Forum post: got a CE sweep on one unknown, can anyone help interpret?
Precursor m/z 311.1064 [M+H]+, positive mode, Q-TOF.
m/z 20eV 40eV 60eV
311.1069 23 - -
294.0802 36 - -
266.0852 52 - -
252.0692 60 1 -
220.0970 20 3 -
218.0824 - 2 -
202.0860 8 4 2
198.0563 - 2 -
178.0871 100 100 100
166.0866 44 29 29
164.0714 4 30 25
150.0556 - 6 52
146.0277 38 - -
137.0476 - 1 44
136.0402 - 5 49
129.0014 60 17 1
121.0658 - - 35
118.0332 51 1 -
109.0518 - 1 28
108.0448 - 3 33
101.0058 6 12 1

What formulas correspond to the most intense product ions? 294.0802 C14H16NO4S+; 266.0852 C13H16NO3S+; 252.0692 C12H14NO3S+; 220.0970 C12H14NO3+; 178.0871 C10H12NO2+; 166.0866 C9H12NO2+; 164.0714 C9H10NO2+; 150.0556 C8H8NO2+. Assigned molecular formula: C14H18N2O4S. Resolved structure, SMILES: NC(=O)CSCCC(=O)Nc1ccc2c(c1)OCCCO2. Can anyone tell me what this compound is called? 3-[(carbamoylmethyl)sulfanyl]-N-(3,4-dihydro-2H-1,5-benzodioxepin-7-yl)propanamide.
